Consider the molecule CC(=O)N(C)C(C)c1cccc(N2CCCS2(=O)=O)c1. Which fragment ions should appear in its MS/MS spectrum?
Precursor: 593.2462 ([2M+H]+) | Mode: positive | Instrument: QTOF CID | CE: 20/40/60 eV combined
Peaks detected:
m/z 74.0599 | I 202
m/z 132.0810 | I 158
m/z 224.0744 | I 608
m/z 297.1270 | I 1000
Ion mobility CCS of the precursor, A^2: 232.3
